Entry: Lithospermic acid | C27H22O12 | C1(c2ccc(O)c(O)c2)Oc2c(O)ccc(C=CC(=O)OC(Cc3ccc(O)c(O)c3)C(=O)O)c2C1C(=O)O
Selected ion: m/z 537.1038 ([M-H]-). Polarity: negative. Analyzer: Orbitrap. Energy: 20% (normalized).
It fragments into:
185.024/14 = C11H5O3-
197.044/3 = C9H9O5-
295.060/100 = C17H11O5-
313.070/8 = C17H13O6-
493.113/10 = C26H21O10-
